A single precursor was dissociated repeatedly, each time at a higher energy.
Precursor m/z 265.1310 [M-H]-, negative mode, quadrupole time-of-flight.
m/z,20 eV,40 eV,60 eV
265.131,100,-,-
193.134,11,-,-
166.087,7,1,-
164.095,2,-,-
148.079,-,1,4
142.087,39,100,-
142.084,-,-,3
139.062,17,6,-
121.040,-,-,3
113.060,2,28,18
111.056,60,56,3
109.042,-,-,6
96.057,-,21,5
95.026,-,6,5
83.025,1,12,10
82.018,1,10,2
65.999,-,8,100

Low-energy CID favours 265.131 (C12H17N4O3-), whereas high-energy CID favours 65.999 (C3NO-).
1. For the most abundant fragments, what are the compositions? 142.087 C7H12NO2-, 139.062 C5H7N4O-, 113.060 C6H9O2-, 96.057 C4H6N3-, 65.999 C3NO-
2. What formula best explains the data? C12H18N4O3
3. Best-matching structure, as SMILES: CCn1cc(C(=O)NCC(CC2CC2)C(=O)O)nn1
